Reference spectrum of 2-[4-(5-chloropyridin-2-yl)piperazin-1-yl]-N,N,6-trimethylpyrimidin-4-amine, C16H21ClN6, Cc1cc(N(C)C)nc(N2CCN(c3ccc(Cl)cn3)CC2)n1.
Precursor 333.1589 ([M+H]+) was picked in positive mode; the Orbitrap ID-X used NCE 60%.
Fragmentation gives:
179.129 -> I=100 <C9H15N4+>
155.037 -> I=58 <C7H8ClN2+>
154.097 -> I=10
181.053 -> I=8 <C9H10ClN2+>
95.060 -> I=5 <C5H7N2+>
109.076 -> I=5
136.087 -> I=5 <C7H10N3+>
130.005 -> I=5
205.145 -> I=4 <C11H17N4+>
119.060 -> I=4 <C7H7N2+>
128.026 -> I=2
107.060 -> I=2 <C6H7N2+>
153.021 -> I=2 <C7H6ClN2+>
153.113 -> I=2 <C7H13N4+>
